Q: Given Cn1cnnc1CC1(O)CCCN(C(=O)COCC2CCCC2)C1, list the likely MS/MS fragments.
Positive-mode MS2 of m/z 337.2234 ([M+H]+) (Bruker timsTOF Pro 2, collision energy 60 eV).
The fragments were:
Dominant (over 30%) | 96.082; 98.072; 150.103
Intermediate (5 to 30%) | 81.058; 84.057; 97.065; 100.077; 112.076; 135.093; 148.088; 162.103; 179.130
Collision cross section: 183.1
